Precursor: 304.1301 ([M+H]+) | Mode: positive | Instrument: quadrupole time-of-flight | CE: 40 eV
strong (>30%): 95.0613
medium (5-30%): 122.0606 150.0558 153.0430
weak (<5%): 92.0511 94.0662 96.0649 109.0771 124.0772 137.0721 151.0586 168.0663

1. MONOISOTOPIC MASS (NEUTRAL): 303.1219
2. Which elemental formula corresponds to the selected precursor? C15H18N3O4+
3. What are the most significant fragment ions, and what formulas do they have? 150.0558 C8H8NO2+; 137.0721 C7H9N2O+; 122.0606 C7H8NO+; 109.0771 C6H9N2+; 95.0613 C5H7N2+
4. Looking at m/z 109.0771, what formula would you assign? C6H9N2+
5. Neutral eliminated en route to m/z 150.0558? C7H10N2O2
6. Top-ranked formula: C15H17N3O4
7. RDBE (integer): 9
8. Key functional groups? carboxylic acid, amide, methoxy, benzene ring, pyrazole
9. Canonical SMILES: OC(=O)c1ccc(NC(=O)CCc2cnn(C)c2)c(OC)c1
